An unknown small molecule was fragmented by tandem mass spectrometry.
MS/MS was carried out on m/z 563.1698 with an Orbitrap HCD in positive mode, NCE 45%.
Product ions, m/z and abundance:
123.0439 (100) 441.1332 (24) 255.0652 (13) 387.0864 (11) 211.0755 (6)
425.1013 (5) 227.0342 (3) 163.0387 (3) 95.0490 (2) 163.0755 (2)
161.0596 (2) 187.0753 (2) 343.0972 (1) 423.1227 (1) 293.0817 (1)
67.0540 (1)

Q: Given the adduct [M+H]+, what is the neutral mass? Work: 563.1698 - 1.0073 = 562.1625 Da.
Within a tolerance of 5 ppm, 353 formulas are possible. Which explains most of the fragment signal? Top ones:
C32H28F2O5S 0.0 ppm, 100%
C30H30F4O2S2 +0.3 ppm, 100%
C34H26O8 -0.4 ppm, 100%
Result: C34H26O8 (-0.4 ppm, RDBE 22). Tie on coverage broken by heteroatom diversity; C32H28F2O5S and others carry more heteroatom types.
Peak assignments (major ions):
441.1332 C27H21O6+, loss of C7H6O2
387.0864 C23H15O6+, loss of C11H12O2
255.0652 C15H11O4+, loss of C19H16O4
211.0755 C14H11O2+, loss of C20H16O6
123.0439 C7H7O2+, loss of C27H20O6
Cleavage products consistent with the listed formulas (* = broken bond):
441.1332 *C1=CC2c3c(O)cc(-c4cc5ccc(O)cc5o4)cc3OC3(*)Oc4cc(O)ccc4C(C1)C23
On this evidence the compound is Albanol A (C34H26O8), SMILES c1cc(O)cc2oc(-c3cc(O)c4c(c3)OC3(c5ccc(O)cc5O)Oc5cc(O)ccc5C5CC(C)=CC4C53)cc12.
What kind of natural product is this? Shikimates and Phenylpropanoids > Isoflavonoids > 2-arylbenzofurans
